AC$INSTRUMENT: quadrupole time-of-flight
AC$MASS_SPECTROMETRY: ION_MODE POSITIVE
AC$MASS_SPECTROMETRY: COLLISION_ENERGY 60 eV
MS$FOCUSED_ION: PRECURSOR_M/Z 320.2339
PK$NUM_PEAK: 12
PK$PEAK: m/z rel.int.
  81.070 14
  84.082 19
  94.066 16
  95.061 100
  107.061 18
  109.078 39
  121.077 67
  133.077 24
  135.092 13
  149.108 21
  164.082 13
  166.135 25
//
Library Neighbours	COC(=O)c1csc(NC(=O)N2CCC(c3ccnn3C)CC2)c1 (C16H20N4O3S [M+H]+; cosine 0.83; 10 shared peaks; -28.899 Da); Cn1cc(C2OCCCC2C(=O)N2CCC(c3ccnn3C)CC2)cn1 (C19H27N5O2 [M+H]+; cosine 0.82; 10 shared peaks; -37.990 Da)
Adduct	[M+H]+
Formula	C18H29N3O2
Groups	amide; piperidine; pyrazole
Name	4-(1-methyl-1H-pyrazol-5-yl)-1-[2-(propan-2-yl)oxane-3-carbonyl]piperidine
Smiles	CC(C)C1OCCCC1C(=O)N1CCC(c2ccnn2C)CC1
